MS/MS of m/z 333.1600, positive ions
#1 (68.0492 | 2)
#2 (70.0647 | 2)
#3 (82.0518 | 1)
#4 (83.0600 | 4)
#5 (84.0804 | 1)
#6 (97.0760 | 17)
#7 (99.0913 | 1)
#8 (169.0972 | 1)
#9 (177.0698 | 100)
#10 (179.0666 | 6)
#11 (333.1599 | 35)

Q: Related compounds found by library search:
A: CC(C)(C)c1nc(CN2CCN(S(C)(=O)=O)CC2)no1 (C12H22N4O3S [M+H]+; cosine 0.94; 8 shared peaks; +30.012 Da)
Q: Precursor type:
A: [M+H]+
Q: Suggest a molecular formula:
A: C13H24N4O4S
Q: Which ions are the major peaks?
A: 177.0698 C6H13N2O2S+; 97.0760 C5H9N2+; 83.0600 C4H7N2+
Q: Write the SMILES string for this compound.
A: CS(=O)(=O)N1CCN(CC(=O)NC2CCCCNC2=O)CC1
Q: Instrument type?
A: Bruker timsTOF Pro 2
Q: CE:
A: 20/40/60 eV combined
Q: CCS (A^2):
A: 182.6
